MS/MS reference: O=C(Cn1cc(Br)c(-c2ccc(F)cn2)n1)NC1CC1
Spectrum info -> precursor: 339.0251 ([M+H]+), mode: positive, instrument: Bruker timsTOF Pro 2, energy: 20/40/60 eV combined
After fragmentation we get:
96.0252   111 (C5H3FN+) / 97.0329   62 (C5H4FN+) / 121.0334   87 / 131.9449   42 / 147.0359   91 (C8H4FN2+) / 148.0435   194 / 174.0469   81 (C9H5FN3+) / 175.0545   201 / 199.9514   104 / 226.9619   86 / 253.9727   999 (C9H6BrFN3+) / 339.0257   967 (C13H13BrFN4O+)
CCS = 169.9
